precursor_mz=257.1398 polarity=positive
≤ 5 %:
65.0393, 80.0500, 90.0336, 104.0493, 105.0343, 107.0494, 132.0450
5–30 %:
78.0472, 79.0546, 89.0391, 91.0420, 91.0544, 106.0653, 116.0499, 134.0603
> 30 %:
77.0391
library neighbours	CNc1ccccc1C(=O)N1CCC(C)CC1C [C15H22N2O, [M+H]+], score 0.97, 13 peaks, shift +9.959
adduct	[M+H]+
candidate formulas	C14H16N4O (+0.4 ppm), C11H17FN4O2 (-4.0 ppm), C11H22F2O2S (+6.5 ppm), C8H18F2N4O3 (-8.5 ppm); 14 CHNOPSFCl formulas within 10 ppm
formula	C14H16N4O
precursor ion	C14H17N4O+
fragments	116.0499 C8H6N+; 106.0653 C7H8N+; 91.0544 C7H7+; 79.0546 C6H7+; 77.0391 C6H5+
smiles	CNc1ccccc1C(=O)N1CCCc2n[nH]cc21
instrument	Bruker timsTOF Pro 2
collision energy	60 eV
ccs	232.3
